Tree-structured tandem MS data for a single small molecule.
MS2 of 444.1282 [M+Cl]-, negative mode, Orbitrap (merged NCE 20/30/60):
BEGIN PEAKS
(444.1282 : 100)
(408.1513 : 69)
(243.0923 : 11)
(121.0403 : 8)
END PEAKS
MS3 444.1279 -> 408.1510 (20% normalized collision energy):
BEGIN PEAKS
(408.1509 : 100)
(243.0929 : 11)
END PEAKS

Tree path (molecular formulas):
C23H21ClF2N3O2- -(ClH)-> C23H20F2N3O2-
Formula	C23H21F2N3O2
Smiles	Cc1cc(CNC(=O)c2cncc(C(=O)NCc3ccc(F)c(C)c3)c2)ccc1F
